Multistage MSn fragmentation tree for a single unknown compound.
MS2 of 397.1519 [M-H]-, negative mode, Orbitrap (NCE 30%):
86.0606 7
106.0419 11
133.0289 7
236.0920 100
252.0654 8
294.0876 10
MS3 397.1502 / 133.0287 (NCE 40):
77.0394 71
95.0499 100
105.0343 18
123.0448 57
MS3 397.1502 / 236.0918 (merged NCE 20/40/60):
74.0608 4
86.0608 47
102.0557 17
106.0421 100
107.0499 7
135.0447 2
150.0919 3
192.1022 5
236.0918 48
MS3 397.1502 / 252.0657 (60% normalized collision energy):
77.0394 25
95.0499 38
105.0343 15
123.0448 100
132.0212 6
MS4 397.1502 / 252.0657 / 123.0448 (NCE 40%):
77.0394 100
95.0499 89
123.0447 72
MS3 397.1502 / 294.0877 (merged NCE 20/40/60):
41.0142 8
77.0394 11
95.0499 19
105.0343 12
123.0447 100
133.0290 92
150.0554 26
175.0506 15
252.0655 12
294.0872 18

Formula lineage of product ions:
C20H21N4O5-, minus C12H16N4O3 gives C8H5O2-
C20H21N4O5-, minus C8H7N3O gives C12H14NO4-
C20H21N4O5-, minus C4H9NO2 gives C16H12N3O3-
FORMULA	C20H22N4O5
SMILES	CN(C)C(=O)COC(=O)Cc1ccc(OC(=O)c2ccc(N=C(N)N)cc2)cc1
NAME	Camostat Mesilate
